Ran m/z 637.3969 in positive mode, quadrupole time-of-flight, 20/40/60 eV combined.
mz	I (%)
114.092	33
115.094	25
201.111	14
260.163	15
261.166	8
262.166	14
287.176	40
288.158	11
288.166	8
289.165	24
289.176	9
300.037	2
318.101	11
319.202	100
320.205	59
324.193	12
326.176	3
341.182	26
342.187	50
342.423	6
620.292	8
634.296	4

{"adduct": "[2M+H]+", "neutral_mass": "318.1943", "formula": "C18H26N2O3", "fragments": "319.202 C18H27N2O3+; 288.158 C17H22NO3+; 287.176 C17H23N2O2+; 260.163 C16H22NO2+; 114.092 C6H12NO+", "smiles": "CNC(=O)C1(COC)CCCN1C(=O)CCc1ccccc1C"}
